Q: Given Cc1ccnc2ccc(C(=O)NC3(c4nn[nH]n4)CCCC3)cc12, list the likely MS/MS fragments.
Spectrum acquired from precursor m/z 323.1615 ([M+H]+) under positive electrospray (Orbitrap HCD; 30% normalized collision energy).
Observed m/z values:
```
143.0732 : 12.3
170.0603 : 46.8
187.0869 : 25.2
195.0556 : 8.8
212.0824 : 5.9
251.1185 : 5.1
253.1340 : 100.0
280.1453 : 13.1
```
